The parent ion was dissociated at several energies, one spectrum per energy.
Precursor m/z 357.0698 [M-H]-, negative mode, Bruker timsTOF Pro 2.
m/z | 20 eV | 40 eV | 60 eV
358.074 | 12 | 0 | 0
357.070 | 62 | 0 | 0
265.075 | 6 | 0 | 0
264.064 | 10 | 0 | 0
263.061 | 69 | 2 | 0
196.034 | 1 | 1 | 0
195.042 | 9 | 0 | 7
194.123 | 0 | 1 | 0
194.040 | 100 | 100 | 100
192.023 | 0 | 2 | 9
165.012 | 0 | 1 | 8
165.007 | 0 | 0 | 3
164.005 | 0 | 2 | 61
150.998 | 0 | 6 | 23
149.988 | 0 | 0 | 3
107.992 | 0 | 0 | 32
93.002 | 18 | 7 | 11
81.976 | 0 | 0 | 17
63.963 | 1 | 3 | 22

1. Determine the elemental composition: C13H18N4O4S2
2. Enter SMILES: CCS(=O)(=O)N(C)CC(=O)N(C)Cc1nc2ccsc2c(=O)[nH]1
